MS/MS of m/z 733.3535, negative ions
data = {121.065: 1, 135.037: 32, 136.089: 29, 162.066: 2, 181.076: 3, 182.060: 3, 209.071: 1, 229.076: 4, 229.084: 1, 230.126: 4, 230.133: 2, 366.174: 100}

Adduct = [2M-H]-
Neutral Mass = 367.1808
Formula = C20H22FN5O
Fragments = 366.174 C20H21FN5O-; 135.037 C7H4FN2-
Smiles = CC1CC1c1cc(NC(=O)C2CCN(c3ccc(C#N)cc3F)CC2)[nH]n1
Instrument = Bruker timsTOF Pro 2
Collision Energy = 60 eV
Ccs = 285.7
